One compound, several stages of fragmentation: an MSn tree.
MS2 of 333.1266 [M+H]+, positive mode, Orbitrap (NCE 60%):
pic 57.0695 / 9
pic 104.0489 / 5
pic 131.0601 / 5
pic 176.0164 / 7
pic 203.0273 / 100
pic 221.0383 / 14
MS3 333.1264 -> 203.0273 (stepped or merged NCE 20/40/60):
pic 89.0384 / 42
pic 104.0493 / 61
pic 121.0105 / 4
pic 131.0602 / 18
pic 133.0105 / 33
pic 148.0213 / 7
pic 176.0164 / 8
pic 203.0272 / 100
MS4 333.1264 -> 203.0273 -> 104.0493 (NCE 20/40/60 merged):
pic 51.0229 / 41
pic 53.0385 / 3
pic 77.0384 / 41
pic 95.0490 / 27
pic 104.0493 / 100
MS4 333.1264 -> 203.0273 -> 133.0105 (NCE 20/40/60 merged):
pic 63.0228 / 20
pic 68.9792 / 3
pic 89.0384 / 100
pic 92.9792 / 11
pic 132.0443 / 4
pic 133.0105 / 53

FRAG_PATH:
C17H21N2O3S+ -(C7H14O2)-> C10H7N2OS+
1. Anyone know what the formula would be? C17H20N2O3S
2. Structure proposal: CCCCC(=O)Nc1nc(-c2ccccc2)c(C(=O)OCC)s1
